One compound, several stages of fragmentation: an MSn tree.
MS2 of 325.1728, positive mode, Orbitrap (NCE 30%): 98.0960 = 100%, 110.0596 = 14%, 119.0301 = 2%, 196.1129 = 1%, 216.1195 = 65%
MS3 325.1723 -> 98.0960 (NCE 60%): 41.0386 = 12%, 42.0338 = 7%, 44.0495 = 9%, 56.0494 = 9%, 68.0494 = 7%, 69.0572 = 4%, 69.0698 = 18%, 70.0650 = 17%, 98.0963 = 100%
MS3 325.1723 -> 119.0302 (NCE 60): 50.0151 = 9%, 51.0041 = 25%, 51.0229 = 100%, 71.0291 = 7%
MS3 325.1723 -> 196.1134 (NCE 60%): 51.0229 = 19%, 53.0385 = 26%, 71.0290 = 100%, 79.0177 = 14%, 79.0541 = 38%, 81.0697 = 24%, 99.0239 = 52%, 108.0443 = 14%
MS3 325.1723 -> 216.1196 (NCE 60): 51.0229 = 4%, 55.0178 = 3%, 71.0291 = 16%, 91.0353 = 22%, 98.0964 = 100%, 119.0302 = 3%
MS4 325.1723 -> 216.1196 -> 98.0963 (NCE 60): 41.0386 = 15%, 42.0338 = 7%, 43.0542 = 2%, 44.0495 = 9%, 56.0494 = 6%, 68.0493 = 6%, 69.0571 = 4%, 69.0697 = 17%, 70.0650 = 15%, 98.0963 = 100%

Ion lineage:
C17H23F2N2O2+ -(C11H11F2NO2)-> C6H12N+
C17H23F2N2O2+ -(C12H18N2O)-> C5H5F2O+
C17H23F2N2O2+ -(C6H8FNO)-> C11H15FNO+
C17H23F2N2O2+ -(C6H7NO)-> C11H16F2NO+ -(C5H4F2O)-> C6H12N+
{"adduct": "[M+H]+", "formula": "C17H22F2N2O2", "smiles": "Cc1cnccc1OCC1CCN(C(=O)C2CC(F)(F)C2)CC1", "name": "4-{[1-(3,3-difluorocyclobutanecarbonyl)piperidin-4-yl]methoxy}-3-methylpyridine"}
